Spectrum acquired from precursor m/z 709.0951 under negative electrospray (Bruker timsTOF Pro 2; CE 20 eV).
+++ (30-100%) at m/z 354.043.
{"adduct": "[2M-H]-", "formula": "C13H13F4NO4S", "precursor_ion": "C26H25F8N2O8S2-"}
